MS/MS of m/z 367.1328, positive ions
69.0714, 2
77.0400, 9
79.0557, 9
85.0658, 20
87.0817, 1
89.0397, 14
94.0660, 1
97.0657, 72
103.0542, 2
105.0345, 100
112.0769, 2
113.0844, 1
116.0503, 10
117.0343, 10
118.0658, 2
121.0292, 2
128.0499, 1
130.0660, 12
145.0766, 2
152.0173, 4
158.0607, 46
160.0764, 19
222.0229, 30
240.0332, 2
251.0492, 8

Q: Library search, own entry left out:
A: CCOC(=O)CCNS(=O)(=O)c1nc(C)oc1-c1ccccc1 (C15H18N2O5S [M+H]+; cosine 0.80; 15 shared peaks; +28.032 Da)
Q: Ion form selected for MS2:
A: [M+H]+
Q: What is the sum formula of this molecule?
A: C17H22N2O5S
Q: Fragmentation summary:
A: 222.0229 C10H8NO3S+, 158.0607 C10H8NO+, 97.0657 C6H9O+
Q: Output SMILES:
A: O=S(=O)(NCC1(COC)CCCO1)c1nc(C)oc1-c1ccccc1
Q: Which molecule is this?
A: N-{[2-(methoxymethyl)oxolan-2-yl]methyl}-2-methyl-5-phenyl-1,3-oxazole-4-sulfonamide
Q: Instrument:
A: Bruker timsTOF Pro 2
Q: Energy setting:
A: 40 eV
Q: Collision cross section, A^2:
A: 181.5
